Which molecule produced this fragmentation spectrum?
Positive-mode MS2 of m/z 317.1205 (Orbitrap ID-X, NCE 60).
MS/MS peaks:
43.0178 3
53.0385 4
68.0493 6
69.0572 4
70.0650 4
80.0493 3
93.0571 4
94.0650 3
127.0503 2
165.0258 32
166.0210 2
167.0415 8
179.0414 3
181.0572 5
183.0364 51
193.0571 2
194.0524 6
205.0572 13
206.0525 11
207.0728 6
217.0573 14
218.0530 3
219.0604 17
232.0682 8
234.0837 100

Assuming [M+H]+, subtracting the adduct gives 317.1205 - 1.0073 = 316.1132 Da for the neutral.
Against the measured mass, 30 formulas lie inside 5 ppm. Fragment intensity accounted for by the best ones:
C10H16N6O6 +0.3 ppm, 86%
C9H22FN4O3PS -0.6 ppm, 96%
C16H14F2N4O -1.1 ppm, 93%
C11H20N6OS2 -2.5 ppm, 82%
Result: C16H14F2N4O (-1.1 ppm, RDBE 11). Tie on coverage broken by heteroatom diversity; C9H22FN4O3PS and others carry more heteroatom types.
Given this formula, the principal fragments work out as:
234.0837 C12H10F2N3+, loss of C4H5NO
232.0682 C12H8F2N3+, loss of C4H7NO
217.0573 C12H7F2N2+, loss of C4H8N2O
207.0728 C11H9F2N2+, loss of C5H6N2O
206.0525 C10H6F2N3+, loss of C6H9NO
205.0572 C11H7F2N2+, loss of C5H8N2O
167.0415 C8H5F2N2+, loss of C8H10N2O
165.0258 C8H3F2N2+, loss of C8H12N2O
68.0493 C4H6N+, loss of C12H9F2N3O
The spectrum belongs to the C16H14F2N4O compound C1(c2cc(C)on2)CCCN1c1cnc2cc(F)c(F)cc2n1.
